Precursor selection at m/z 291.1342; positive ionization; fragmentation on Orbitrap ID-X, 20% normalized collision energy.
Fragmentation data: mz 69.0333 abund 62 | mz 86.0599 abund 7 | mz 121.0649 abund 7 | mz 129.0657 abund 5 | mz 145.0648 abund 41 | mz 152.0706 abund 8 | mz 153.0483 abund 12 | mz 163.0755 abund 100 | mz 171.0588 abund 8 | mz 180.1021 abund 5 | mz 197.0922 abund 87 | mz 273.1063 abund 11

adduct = [M+H]+
formula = C15H18N2O4
smiles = O=C1CCC(NC(=O)CCCOc2ccccc2)C(=O)N1
